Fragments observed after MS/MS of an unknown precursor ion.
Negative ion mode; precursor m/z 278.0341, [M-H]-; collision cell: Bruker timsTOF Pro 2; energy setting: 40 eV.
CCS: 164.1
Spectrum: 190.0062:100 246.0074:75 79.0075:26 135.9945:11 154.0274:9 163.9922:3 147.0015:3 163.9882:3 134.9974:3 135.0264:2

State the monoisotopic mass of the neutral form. 279.0411. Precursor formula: C12H9ClN3O3-. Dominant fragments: 246.0074 C11H5ClN3O2-. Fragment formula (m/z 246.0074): C11H5ClN3O2-. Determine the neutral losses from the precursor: CH4O (methanol) to 246.0074. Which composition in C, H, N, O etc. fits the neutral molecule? C12H10ClN3O3. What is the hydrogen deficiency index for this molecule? 9. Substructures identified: ester; amide; methoxy; benzene ring; pyrazole; aryl chloride. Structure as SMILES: COC(=O)c1n[nH]cc1NC(=O)c1cccc(Cl)c1. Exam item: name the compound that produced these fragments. methyl 4-(3-chlorobenzamido)-1H-pyrazole-3-carboxylate.
